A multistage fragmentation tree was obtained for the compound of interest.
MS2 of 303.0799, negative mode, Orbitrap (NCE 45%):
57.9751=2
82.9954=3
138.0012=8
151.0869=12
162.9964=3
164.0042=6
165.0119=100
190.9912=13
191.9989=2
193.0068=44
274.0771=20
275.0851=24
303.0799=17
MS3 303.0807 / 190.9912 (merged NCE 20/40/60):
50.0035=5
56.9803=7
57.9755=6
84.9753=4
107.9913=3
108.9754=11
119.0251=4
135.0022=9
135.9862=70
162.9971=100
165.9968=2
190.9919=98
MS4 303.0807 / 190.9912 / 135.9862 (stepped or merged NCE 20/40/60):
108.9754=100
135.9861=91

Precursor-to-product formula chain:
C15H15N2O3S-, minus C7H12O gives C8H3N2O2S-, minus C2HNO gives C6H2NOS-
Adduct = [M-H]-
Formula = C15H16N2O3S
Smiles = O=C(Nc1nc2cc3c(cc2s1)OCO3)C1CCCCC1
